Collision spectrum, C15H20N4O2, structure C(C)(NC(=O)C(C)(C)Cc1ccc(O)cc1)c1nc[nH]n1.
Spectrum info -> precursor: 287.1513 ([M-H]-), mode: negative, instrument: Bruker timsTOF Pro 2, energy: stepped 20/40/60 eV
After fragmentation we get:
[86.062,11.6](C4H8NO-) [94.041,76.5](C4H4N3-) [111.067,2.2](C4H7N4-) [181.110,69.2](C8H13N4O-) [192.103,11.4](C11H14NO2-) [287.152,100.0](C15H19N4O2-)
Ion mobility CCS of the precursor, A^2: 162.1
